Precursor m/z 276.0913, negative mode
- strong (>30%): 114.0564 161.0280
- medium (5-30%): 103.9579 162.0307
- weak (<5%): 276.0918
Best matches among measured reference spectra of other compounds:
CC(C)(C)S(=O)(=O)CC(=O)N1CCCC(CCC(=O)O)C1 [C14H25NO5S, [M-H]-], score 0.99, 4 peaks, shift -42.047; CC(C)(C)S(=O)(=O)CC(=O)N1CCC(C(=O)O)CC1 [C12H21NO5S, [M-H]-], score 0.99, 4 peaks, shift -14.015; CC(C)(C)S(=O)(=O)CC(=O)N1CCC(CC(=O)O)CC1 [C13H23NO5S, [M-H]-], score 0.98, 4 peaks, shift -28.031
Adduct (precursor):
[M-H]-
Formula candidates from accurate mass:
C11H19NO5S (+0.7 ppm), C8H18ClF2N3O3 (-6.9 ppm), C9H18F3NO3S (+9.5 ppm); 26 CHNOPSFCl formulas within 10 ppm
Give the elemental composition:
C11H19NO5S
What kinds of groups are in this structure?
carboxylic acid, amide, sulfone, pyrrolidine
Output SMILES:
CC(C)(C)S(=O)(=O)CC(=O)N1CCC(C(=O)O)C1
MS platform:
Bruker timsTOF Pro 2
Energy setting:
stepped 20/40/60 eV
CCS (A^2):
164.1
